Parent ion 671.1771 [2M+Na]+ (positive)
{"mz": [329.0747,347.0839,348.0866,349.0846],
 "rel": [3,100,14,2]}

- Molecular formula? C15H17FN2O3S
- Which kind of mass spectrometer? Bruker timsTOF Pro 2
- Which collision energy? 60 eV
- CCS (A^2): 253.9
